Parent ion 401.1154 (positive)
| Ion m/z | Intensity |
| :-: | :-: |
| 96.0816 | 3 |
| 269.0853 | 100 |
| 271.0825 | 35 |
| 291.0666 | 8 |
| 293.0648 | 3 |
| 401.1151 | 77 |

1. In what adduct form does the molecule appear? [M+Na]+
2. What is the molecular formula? C18H20ClFN4O2
3. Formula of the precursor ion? C18H20ClFN4NaO2+
4. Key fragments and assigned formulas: 291.0666 C13H14ClFN2NaO+; 269.0853 C13H15ClFN2O+; 96.0816 C6H10N+
5. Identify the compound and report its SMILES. O=C(CN1CCCCC1c1noc(C2CC2)n1)Nc1cc(Cl)ccc1F
6. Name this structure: N-(5-chloro-2-fluorophenyl)-2-[2-(5-cyclopropyl-1,2,4-oxadiazol-3-yl)piperidin-1-yl]acetamide
7. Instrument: Bruker timsTOF Pro 2
8. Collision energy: 20 eV
9. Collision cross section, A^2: 198.9
